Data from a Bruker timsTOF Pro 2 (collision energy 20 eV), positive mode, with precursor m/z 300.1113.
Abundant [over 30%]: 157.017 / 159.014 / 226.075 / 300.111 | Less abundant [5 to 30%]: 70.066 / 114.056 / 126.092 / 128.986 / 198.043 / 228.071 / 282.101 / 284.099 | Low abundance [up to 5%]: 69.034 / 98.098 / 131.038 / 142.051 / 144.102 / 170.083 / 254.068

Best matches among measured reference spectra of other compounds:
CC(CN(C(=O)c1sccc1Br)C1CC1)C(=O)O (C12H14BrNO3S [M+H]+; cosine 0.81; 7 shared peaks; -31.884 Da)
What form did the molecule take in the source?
[M+H]+
Candidate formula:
C13H18ClN3O3
What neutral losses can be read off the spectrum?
H2O (water) to 282.101
In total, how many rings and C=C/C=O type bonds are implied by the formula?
6
Any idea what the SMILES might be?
C1CC1N(CC(C)C(=O)O)C(=O)c1c(Cl)cnn1CC
